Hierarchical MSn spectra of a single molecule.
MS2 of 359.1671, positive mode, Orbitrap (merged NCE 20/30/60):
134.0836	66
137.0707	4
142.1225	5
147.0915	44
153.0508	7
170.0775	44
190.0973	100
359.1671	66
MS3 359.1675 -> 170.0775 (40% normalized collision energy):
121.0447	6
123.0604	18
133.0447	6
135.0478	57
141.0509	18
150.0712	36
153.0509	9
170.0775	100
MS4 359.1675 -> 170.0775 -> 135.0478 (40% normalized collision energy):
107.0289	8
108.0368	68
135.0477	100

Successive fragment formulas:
C19H21F2N4O+ -(C10H11N3O)-> C9H10F2N+ -(CH4F)-> C8H6FN+
Q: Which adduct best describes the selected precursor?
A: [M+H]+
Q: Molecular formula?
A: C19H20F2N4O
Q: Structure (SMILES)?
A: C1(c2ncc(CCNC(=O)N3CCc4c(F)ccc(F)c4C3)cn2)CC1
